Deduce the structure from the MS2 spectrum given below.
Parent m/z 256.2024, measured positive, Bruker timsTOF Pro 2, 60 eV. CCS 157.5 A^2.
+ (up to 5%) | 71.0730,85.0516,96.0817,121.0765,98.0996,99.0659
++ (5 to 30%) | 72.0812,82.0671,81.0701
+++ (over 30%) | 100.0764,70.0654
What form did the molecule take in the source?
[M+H]+
exact_mass_neutral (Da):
255.1947
Assign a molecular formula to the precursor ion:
C13H26N3O2+
Identify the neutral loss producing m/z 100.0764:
C8H16N2O
Are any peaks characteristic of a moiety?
100.0764 = methylene-morpholinium
So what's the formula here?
C13H25N3O2
Structural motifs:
amide, tertiary amine, piperidine, morpholine
Predicted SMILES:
CN1CCCC(CNC(=O)C2COCCN2C)C1
